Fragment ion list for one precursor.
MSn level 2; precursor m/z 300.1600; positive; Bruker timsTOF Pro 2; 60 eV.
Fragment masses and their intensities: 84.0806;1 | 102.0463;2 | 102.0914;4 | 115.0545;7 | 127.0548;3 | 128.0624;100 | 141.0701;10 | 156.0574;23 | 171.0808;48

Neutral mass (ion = [M+H]+): 300.1600 - 1.0073 = 299.1527 Da.
My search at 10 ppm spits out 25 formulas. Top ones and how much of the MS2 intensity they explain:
C18H21NO3 +1.9 ppm, 99%
C9H26N5O2PS -5.9 ppm, 84%
C11H18FN7O2 +7.1 ppm, 93%
The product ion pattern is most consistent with C18H21NO3 (mass error +1.9 ppm, RDBE 9).
Taking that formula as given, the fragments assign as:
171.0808 C12H11O+, loss of C6H11NO2
156.0574 C11H8O+, loss of C7H14NO2
141.0701 C11H9+, loss of C7H13NO3
128.0624 C10H8+, loss of C8H14NO3
115.0545 C9H7+, loss of C9H15NO3
Fragment-to-structure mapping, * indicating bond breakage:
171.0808 *Cc1cccc2ccc(OC)cc12
156.0574 *c1cccc2ccc(OC)cc12
141.0701 *Cc1cccc2ccc(*)cc12
128.0624 *c1ccc2cccc(*)c2c1
Conclusion: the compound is COc1ccc2cccc(CC(=O)N3CCOCC3C)c2c1, formula C18H21NO3.
A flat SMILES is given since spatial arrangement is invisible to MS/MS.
